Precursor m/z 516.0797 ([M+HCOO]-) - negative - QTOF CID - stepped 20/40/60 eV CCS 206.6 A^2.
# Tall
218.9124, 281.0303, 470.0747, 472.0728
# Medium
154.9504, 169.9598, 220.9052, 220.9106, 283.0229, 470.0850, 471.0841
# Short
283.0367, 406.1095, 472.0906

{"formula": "C19H26BrN3O4S", "smiles": "O=C(NCCC(=O)N1CCCC1)C1CCCCN1S(=O)(=O)c1ccc(Br)cc1"}
